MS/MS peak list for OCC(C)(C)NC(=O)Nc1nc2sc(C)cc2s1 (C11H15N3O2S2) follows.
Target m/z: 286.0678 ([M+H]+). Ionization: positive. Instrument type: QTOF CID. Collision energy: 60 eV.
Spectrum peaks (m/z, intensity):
78.0346, int 11.1 "C5H4N+";
82.9949, int 4.2;
85.0115, int 55.5;
85.9701, int 4.9;
96.0041, int 2.0;
100.0233, int 2.1;
110.0065, int 28.8;
112.0222, int 27.0;
116.9832, int 28.0;
128.9834, int 100.0;
141.9786, int 6.6 "C5H4NS2+";
143.9942, int 54.3;
168.9897, int 5.6 "C6H5N2S2+";
171.0050, int 27.5 "C6H7N2S2+";
196.9852, int 2.4 "C7H5N2OS2+"
Ion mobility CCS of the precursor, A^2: 162.6
